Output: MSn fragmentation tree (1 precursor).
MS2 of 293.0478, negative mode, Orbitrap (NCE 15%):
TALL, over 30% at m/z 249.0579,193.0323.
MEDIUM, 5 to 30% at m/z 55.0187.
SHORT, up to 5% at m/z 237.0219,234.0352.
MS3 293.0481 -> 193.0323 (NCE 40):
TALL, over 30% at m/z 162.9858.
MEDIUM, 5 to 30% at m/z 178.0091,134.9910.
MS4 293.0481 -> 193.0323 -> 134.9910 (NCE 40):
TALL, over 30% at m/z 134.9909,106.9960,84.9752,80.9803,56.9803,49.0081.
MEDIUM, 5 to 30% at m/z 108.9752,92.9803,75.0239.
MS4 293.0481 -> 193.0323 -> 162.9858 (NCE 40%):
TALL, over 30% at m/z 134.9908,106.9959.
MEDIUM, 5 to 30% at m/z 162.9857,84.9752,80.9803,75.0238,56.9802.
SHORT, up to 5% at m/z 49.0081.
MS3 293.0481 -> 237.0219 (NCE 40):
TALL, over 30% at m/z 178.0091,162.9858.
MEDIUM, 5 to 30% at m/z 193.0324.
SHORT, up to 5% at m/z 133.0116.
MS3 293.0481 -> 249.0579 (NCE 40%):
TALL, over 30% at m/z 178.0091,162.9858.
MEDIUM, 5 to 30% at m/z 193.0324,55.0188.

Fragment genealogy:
C14H13O5S- -(C4H4O3)-> C10H9O2S- -(C3H6O)-> C7H3OS-
C14H13O5S- -(C4H4O3)-> C10H9O2S- -(C2H6)-> C8H3O2S-
C14H13O5S- -(C3H4O)-> C11H9O4S-
C14H13O5S- -(CO2)-> C13H13O3S-
adduct: [M-H]-
formula: C14H14O5S
class: 1-benzothiophenes
smiles: COc1cc2cc(C(=O)CCC(=O)O)sc2cc1OC
name: MSA-2
